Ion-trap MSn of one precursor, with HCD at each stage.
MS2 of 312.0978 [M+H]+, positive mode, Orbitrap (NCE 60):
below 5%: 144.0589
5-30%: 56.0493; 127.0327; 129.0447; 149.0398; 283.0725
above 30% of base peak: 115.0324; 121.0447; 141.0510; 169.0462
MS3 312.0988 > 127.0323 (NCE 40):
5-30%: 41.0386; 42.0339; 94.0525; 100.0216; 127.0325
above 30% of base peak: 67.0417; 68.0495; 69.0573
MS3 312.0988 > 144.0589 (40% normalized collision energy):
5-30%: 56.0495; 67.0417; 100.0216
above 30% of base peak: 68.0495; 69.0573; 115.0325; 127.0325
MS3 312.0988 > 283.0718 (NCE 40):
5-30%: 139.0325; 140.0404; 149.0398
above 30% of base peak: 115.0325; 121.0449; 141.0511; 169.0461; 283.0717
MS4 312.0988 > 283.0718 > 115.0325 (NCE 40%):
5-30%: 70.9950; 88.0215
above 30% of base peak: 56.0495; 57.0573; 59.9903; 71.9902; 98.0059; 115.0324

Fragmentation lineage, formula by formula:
C14H16F2N3OS+ -(C9H9F2NO)-> C5H7N2S+
C14H16F2N3OS+ -(C9H6F2O)-> C5H10N3S+
C14H16F2N3OS+ -(CH3N)-> C13H13F2N2OS+ -(C9H6F2O)-> C4H7N2S+
formula	C14H15F2N3OS
name	Etamicastat
smiles	NCCc1c[nH]c(=S)n1C1COc2c(F)cc(F)cc2C1
